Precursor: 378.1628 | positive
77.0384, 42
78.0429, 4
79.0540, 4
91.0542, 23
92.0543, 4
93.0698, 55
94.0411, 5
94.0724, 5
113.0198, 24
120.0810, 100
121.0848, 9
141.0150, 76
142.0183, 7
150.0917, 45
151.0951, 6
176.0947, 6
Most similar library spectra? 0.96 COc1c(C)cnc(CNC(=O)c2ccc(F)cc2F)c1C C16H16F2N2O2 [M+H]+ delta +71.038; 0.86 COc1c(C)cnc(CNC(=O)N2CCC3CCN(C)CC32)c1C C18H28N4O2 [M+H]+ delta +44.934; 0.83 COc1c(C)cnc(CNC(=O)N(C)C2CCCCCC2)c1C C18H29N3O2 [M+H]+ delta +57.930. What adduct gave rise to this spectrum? [M+H]+. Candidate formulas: C19H21F2N3O3 (+1.1 ppm), C14H24F5N3OS (-1.3 ppm), C22H20FN3O2 (+4.2 ppm), C12H26F2N3O6P (+7.4 ppm); 92 CHNOPSFCl formulas within 10 ppm. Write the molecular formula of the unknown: C19H21F2N3O3. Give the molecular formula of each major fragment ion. 150.0917 C9H12NO+, 141.0150 C7H3F2O+, 120.0810 C8H10N+. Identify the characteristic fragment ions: 77.0384 = phenyl. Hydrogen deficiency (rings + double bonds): 10. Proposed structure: COc1c(C)cnc(CN(C)C(=O)CNC(=O)c2cc(F)cc(F)c2)c1C. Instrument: Bruker timsTOF Pro 2. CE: 60 eV. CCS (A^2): 187.1.
